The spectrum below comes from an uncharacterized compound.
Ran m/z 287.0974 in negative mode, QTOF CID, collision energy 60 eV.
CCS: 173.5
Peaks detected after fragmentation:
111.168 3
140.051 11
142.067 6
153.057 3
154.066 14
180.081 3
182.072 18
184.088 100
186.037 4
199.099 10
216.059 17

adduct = [M-H]-
formula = C14H16N4OS
smiles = CC(Sc1n[nH]c(-c2ccc3c(c2)CCC3)n1)C(N)=O
